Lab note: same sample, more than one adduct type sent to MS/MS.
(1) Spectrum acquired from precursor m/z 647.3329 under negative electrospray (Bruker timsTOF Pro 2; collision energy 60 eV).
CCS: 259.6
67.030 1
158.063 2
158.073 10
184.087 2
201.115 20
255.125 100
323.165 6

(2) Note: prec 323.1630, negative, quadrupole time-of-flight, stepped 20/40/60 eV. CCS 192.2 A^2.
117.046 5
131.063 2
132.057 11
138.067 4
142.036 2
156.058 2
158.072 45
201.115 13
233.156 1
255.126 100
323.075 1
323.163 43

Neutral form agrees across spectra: 324.1701 from 647.3329 as [2M-H]-; 324.1703 from 323.1630 as [M-H]-.
Q: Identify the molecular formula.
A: C17H20N6O
Q: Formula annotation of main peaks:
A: from the [2M-H]- precursor, 323.165 C17H19N6O-; 255.125 C14H15N4O-; 201.115 C11H13N4-; 158.073 C9H8N3-
Q: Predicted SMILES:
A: O=C(CCn1cccn1)N1CCN(c2nc3ccccc3[nH]2)CC1
